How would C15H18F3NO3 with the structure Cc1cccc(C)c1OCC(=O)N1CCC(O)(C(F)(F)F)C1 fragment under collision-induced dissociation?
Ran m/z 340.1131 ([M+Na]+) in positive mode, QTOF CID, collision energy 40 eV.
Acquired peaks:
> 30 % | 122.0722 [C8H10O+]	129.0706	149.0822	165.1134	191.0934 [C11H13NO2+]	192.0963
5–30 % | 78.0355	91.0554	119.0846 [C9H11+]	146.0708	147.0784	147.0841	148.0838	148.0876	149.0869	150.0800	166.1237	284.1000
≤ 5 % | 229.1025
CCS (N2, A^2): 183.1
